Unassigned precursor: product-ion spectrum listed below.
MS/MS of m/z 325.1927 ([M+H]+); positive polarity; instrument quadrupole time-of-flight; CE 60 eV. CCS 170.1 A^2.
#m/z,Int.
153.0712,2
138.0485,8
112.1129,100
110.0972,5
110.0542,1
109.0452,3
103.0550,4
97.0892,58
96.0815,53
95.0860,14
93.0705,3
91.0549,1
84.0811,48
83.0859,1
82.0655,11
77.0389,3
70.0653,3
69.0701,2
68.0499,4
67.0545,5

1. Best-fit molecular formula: C17H25FN2O3
2. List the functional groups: alcohol, methoxy, urea, benzene ring, pyrrolidine, aryl fluoride
3. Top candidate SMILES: COc1cc(CCNC(=O)N2CCCC2C(C)(C)O)ccc1F
